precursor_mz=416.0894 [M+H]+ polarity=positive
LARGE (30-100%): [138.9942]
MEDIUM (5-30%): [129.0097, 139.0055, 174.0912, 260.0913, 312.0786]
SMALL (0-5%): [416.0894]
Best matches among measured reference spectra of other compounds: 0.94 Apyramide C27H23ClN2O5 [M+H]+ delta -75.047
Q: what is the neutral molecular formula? C21H18ClNO6
Ring/double-bond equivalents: 13
Compound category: Indoles and derivatives / Benzoylindoles
Compound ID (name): acemetacin
Proposed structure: COc1ccc2c(c1)c(CC(=O)OCC(=O)O)c(C)n2C(=O)c1ccc(Cl)cc1
MS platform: Orbitrap ID-X
Energy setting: stepped or merged NCE 15/20/60
